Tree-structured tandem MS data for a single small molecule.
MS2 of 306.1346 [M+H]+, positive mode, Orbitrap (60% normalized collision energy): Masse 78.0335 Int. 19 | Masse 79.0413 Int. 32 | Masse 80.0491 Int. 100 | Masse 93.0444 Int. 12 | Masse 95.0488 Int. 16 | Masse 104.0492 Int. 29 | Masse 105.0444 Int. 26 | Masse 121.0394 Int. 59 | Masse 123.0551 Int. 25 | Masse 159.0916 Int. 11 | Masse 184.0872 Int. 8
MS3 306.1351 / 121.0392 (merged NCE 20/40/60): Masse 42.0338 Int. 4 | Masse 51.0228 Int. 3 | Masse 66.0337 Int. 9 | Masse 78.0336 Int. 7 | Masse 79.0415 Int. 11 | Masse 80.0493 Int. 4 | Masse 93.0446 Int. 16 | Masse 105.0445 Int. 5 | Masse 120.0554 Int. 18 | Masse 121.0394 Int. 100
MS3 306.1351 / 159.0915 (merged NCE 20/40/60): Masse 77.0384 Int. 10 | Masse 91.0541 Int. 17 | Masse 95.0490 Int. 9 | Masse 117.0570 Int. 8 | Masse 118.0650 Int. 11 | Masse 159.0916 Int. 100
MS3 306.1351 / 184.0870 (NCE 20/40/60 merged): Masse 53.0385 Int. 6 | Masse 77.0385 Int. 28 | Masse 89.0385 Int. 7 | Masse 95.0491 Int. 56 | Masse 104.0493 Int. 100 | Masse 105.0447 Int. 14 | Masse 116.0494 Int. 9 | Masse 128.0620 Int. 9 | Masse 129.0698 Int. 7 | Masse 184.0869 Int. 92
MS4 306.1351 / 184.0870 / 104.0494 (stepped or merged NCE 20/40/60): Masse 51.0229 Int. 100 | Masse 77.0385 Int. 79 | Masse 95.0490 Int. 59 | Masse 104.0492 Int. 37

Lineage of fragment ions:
C17H16N5O+, minus C11H11N3 gives C6H5N2O+
C17H16N5O+, minus C7H5N3O gives C10H11N2+
C17H16N5O+, minus C6H6N2O gives C11H10N3+
Chemical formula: C17H15N5O. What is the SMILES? Cc1cn(-c2ccccc2)nc1C=NNC(=O)c1ccncc1. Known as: N'-[(4-methyl-1-phenyl-1H-pyrazol-3-yl)methylene]isonicotinohydrazide.
